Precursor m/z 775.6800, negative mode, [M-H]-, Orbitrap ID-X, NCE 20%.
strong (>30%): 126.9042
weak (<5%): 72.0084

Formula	C15H11I4NO4
Precursor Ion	C15H10I4NO4-
Class	Amino acids, peptides, and analogues
Name	L-thyroxine
Smiles	NC(Cc1cc(I)c(Oc2cc(I)c(O)c(I)c2)c(I)c1)C(=O)O
Reported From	Homo sapiens
